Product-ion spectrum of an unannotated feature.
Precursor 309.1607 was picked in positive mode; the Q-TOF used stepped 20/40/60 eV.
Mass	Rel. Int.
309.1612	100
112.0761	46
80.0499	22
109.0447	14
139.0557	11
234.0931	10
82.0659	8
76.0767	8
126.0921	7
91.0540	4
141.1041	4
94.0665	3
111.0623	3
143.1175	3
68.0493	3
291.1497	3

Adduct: [M+H]+
Formula: C16H21FN2O3
Smiles: Cc1ccc(F)c(OCC(=O)N2CC3OCCN(C)C3C2)c1
